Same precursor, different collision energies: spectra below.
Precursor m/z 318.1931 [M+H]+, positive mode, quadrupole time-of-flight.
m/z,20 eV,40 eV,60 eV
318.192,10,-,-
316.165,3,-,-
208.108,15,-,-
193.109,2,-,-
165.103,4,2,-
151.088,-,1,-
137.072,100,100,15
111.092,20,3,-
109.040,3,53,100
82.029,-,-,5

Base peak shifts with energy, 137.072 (C7H9N2O+) first, then 109.040 (C5H5N2O+) at the top of the ramp.
Dominant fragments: 208.108 C10H14N3O2+; 137.072 C7H9N2O+; 111.092 C6H11N2+; 109.040 C5H5N2O+
What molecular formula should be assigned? C16H23N5O2
Enter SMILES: CCn1ncc(C(=O)NC2CCC(Cc3nnc(C)o3)C2)c1C
